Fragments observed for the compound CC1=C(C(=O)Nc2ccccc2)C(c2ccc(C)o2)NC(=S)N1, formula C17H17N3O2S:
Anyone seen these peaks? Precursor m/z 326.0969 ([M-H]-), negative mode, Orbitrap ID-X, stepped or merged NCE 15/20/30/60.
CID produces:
> 30 %:
57.9752 326.0977
5–30 %:
132.0448 173.0715 207.0594 244.0549 268.0550 292.1095
≤ 5 %:
57.0342 64.0186 90.0343 107.0496 133.0288 148.0759 233.0389 267.1137
